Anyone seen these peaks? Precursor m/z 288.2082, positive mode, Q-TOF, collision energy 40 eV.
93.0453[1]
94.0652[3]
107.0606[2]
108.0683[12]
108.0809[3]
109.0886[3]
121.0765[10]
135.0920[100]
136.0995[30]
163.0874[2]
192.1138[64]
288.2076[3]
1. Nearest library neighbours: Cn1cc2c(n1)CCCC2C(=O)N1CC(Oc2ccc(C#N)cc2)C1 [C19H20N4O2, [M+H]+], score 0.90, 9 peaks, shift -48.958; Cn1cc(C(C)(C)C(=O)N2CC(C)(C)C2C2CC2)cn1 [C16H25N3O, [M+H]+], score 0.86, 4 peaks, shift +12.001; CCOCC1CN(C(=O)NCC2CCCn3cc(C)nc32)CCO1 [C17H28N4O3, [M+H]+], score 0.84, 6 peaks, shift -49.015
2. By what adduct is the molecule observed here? [M+H]+
3. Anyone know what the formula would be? C17H25N3O
4. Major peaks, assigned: 192.1138 C10H14N3O+, 136.0995 C8H12N2+, 135.0920 C8H11N2+, 121.0765 C7H9N2+, 108.0683 C6H8N2+, 94.0652 C6H8N+
5. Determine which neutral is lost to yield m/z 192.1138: C7H12
6. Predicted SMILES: Cn1cc2c(n1)CCCC2C(=O)N1CC(C)(C)C1C1CC1
